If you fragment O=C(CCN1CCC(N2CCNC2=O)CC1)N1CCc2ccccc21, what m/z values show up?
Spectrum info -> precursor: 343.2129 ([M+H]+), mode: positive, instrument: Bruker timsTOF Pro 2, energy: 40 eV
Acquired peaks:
96.0810[21%] 98.0967[5%]
139.0870[100%] 182.1295[20%]
CCS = 180.6
